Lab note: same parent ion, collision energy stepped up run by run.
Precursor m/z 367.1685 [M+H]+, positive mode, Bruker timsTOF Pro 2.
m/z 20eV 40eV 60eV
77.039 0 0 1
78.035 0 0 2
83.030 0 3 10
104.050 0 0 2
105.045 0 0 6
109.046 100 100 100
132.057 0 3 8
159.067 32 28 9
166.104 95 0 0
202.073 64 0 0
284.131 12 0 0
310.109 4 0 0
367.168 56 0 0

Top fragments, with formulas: 202.073 C9H8N5O+; 166.104 C10H13FN+; 109.046 C7H6F+. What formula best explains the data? C19H19FN6O. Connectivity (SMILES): O=C(NCc1cccnc1-n1cncn1)N(Cc1ccc(F)cc1)C1CC1.
